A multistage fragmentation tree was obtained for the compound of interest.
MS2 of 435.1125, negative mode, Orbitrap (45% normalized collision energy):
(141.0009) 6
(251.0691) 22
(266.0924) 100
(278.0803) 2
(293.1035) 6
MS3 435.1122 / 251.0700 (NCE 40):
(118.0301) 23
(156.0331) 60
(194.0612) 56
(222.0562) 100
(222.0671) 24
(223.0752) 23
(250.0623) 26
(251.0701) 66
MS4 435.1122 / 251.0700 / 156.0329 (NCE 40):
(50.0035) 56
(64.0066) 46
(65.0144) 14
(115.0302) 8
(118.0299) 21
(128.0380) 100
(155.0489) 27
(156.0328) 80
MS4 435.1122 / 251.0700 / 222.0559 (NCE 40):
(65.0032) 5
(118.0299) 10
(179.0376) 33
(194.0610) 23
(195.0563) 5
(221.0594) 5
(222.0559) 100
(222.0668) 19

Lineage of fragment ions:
C22H19N4O4S-, minus C8H10NO2S gives C14H9N3O2-, minus C5H5NO gives C9H4N2O-
C22H19N4O4S-, minus C8H10NO2S gives C14H9N3O2-, minus HN2 gives C14H8NO2-
- Identify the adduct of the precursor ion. [M-H]-
- MolecularFormula: C22H20N4O4S
- Tentative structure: COc1ccc(-c2cc3nc4c(c(=O)n3[nH]2)CN(S(=O)(=O)c2ccccc2)CC4)cc1
